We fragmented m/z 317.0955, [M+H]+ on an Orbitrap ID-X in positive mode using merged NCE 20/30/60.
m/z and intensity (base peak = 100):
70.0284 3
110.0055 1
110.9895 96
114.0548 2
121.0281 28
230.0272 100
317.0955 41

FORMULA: C16H16N2O3S
GROUPS: amide; benzene ring; morpholine; thiophene
SMILES: O=C(Nc1ccc(C(=O)N2CCOCC2)cc1)c1cccs1
